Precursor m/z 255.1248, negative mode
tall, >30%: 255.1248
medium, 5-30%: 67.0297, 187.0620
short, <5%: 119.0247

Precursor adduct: [M-H]-. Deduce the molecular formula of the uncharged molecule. C14H16N4O. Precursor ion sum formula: C14H15N4O-. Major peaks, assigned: 187.0620 C9H7N4O-; 67.0297 C3H3N2-. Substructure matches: amide, pyridine, pyrazole. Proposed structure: O=C(Nc1ccncc1)c1ccnn1C1CCCC1. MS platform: Orbitrap ID-X. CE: NCE 20%.
